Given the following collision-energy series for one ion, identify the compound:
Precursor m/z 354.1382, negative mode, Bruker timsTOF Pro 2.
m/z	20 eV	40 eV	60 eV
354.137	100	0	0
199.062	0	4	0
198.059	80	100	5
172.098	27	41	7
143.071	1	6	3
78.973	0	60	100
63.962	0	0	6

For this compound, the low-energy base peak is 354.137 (C17H24NO5S-) and the high-energy base peak is 78.973 (HNO2S-).
Q: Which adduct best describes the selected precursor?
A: [M-H]-
Q: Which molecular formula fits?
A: C17H25NO5S
Q: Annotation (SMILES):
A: Cc1ccc(CS(=O)(=O)NCC(C(=O)O)C2CCOCC2)cc1C
Q: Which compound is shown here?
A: 3-[(3,4-dimethylphenyl)methanesulfonamido]-2-(oxan-4-yl)propanoic acid
